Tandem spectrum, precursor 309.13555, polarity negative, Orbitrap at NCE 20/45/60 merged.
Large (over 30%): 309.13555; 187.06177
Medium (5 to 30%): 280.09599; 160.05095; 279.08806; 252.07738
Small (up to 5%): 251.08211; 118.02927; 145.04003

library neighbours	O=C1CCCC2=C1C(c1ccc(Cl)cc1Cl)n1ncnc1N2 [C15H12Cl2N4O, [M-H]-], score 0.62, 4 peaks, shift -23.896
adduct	[M-H]-
formula	C17H18N4O2
fragments	280.09599 C15H12N4O2-, 187.06177 C9H7N4O-, 160.05095 C8H6N3O-
rdbe	11
groups	ketone, benzene ring
smiles	CCOc1ccc(C2C3=C(CCCC3=O)Nc3ncnn32)cc1
